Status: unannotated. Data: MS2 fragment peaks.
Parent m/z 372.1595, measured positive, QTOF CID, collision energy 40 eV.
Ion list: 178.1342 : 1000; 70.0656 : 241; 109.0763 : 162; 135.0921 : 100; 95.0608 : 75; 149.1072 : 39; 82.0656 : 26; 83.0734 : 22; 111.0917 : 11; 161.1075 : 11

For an [M+H]+ ion, the uncharged species has mass 372.1595 - 1.0073 = 371.1522 Da.
Tolerance 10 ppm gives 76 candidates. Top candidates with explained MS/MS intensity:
C14H19F2N7O3 +1.3 ppm, 100%
C17H21N7OS -1.6 ppm, 100%
C12H21F4N7S +1.9 ppm, 100%
C16H25N3O5S +2.0 ppm, 100%
C19H22ClN5O +2.5 ppm, 100%
The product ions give C19H22ClN5O and C14H19F2N7O3 the same support; formula: C19H22ClN5O (+2.5 ppm, RDBE 11).
Product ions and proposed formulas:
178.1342 C10H16N3+, loss of C9H7ClN2O
135.0921 C8H11N2+, loss of C11H12ClN3O
109.0763 C6H9N2+, loss of C13H14ClN3O
95.0608 C5H7N2+, loss of C14H16ClN3O
70.0656 C4H8N+, loss of C15H15ClN4O
Bond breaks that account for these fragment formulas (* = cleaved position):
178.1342 *CN1CCCC(c2ccnn2C)C1
95.0608 *C(*)c1ccnn1C
Result: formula C19H22ClN5O, SMILES Cn1nccc1C1CCCN(CCc2nc(-c3ccc(Cl)cc3)no2)C1
